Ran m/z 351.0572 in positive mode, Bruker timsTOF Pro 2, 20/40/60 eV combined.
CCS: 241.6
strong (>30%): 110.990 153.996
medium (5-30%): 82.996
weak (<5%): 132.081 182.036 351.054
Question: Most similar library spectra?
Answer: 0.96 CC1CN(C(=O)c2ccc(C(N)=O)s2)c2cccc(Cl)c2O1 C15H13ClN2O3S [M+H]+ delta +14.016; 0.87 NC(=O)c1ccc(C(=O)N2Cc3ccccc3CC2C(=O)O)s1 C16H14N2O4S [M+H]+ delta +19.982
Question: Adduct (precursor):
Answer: [M+H]+
Question: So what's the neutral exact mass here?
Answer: 350.0492
Question: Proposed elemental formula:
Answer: C16H15ClN2O3S
Question: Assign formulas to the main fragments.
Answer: 153.996 C6H4NO2S+; 110.990 C5H3OS+; 82.996 C4H3S+
Question: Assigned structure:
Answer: s1c(C(N)=O)ccc1C(=O)N1CCCc2c(Cl)ccc(OC)c21
